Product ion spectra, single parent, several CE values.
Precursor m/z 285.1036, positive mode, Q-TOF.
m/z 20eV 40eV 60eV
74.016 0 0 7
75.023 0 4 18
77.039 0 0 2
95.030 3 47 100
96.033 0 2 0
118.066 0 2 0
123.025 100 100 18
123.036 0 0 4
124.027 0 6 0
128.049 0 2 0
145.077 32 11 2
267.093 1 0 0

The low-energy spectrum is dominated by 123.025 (C7H4FO+), the high-energy spectrum by 95.030 (C6H4F+).
1. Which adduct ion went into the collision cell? [M+H]+
2. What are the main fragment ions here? 123.025 C7H4FO+; 95.030 C6H4F+; 75.023 C6H3+
3. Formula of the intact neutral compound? C16H13FN2O2
4. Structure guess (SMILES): O=C1NCCN(C(=O)c2ccc(F)cc2)c2ccccc21
